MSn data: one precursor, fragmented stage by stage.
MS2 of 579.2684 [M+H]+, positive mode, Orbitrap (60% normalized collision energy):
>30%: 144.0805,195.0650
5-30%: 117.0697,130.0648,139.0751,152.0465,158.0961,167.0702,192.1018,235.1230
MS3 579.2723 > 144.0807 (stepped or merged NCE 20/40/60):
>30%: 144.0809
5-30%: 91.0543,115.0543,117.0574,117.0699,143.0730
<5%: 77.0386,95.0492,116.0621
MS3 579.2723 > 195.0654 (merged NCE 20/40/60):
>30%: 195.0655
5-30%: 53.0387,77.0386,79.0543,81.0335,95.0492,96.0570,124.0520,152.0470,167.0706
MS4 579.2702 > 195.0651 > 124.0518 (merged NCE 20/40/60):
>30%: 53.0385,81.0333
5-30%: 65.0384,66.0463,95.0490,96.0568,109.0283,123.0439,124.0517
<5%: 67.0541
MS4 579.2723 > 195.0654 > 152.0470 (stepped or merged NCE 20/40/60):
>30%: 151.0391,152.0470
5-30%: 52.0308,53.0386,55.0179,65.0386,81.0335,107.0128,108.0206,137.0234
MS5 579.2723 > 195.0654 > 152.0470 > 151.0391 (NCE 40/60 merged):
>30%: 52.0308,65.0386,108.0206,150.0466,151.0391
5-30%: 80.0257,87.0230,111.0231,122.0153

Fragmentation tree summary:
C32H39N2O8+ -(C22H29NO8)-> C10H10N+
C32H39N2O8+ -(C22H28N2O4)-> C10H11O4+ -(C3H3O2)-> C7H8O2+
C32H39N2O8+ -(C22H28N2O4)-> C10H11O4+ -(C2H3O)-> C8H8O3+ -(H)-> C8H7O3+
{"formula": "C32H38N2O8", "class": "Yohimbine alkaloids", "np_class": "Alkaloids; Tryptophan alkaloids; Yohimbine-like alkaloids", "smiles": "COC(=O)C1C2CC3c4[nH]c5ccccc5c4CCN3CC2CC(OC(=O)c2cc(OC)c(OC)c(OC)c2)C1OC", "name": "Deserpidine"}
